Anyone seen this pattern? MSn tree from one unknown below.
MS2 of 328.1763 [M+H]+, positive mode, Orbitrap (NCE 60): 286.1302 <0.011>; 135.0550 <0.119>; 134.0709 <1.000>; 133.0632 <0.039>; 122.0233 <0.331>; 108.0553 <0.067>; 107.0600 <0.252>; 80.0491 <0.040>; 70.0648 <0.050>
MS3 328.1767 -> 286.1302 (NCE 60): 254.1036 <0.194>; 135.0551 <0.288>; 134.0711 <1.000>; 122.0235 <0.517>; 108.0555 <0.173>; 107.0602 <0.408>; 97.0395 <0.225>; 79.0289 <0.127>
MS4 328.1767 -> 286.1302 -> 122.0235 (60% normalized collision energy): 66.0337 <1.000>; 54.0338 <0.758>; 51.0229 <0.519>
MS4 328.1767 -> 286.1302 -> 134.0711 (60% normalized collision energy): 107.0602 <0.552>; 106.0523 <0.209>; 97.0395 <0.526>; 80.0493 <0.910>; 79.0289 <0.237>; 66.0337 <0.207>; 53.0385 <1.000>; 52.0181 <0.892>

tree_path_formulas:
C17H22N5O2+ -(C3H6)-> C14H16N5O2+ -(C8H12N4)-> C6H4NO2+
C17H22N5O2+ -(C3H6)-> C14H16N5O2+ -(C7H8N2O2)-> C7H8N3+
- So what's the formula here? C17H21N5O2
- Structure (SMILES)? CC(C)Oc1ccc(C(=O)N(C)C2CN(c3cnccn3)C2)cn1
